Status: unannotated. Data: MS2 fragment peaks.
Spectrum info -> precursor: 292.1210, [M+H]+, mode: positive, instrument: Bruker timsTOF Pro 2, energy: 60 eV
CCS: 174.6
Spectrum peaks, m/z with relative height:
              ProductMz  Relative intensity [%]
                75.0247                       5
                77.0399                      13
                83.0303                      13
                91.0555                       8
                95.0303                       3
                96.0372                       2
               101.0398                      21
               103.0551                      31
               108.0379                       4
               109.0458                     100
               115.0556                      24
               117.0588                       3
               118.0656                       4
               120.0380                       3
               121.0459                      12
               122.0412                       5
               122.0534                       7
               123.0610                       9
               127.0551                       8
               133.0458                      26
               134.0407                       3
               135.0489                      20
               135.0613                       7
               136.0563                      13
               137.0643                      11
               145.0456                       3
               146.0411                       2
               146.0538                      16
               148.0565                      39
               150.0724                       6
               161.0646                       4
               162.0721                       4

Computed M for [M+H]+: 292.1210 - 1.0073 = 291.1137
At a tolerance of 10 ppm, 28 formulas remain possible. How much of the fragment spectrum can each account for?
C13H14FN5O2 +2.0 ppm, 100%
C10H15F2N5O3 -2.0 ppm, 76%
C11H19FN3O3P -3.7 ppm, 76%
C8H15ClFN9 +4.9 ppm, 68%
C10H18FN5O2S -9.6 ppm, 72%
Consensus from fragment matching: C13H14FN5O2 (+2.0 ppm error, RDBE 9).
Assign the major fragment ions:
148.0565 C9H7FN+, loss of C4H8N4O2
146.0538 C10H7F+, loss of C3H8N5O2
135.0489 C8H6FN+, loss of C5H9N4O2
133.0458 C9H6F+, loss of C4H9N5O2
109.0458 C7H6F+, loss of C6H9N5O2; fluorobenzyl
What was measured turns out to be O=C(Cn1cnnn1)N1CCOC(c2ccc(F)cc2)C1, i.e. C13H14FN5O2.
